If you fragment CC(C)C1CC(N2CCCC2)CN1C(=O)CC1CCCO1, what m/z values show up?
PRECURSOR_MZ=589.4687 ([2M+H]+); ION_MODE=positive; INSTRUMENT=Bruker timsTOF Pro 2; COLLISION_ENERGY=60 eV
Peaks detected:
+++, over 30%: m/z 225.1609 [C12H21N2O2+]
++, 5 to 30%: m/z 112.1122 [C7H14N+] 113.1083 [C6H13N2+]
+, up to 5%: m/z 123.0912 [C7H11N2+] 183.1877 [C11H23N2+] 224.1654 [C13H22NO2+]
